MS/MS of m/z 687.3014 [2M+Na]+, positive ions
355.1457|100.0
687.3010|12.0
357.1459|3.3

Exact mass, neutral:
332.1558
Suggest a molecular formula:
C18H24N2O2S
Which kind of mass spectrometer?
Bruker timsTOF Pro 2
Collision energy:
20 eV
CCS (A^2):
254.9
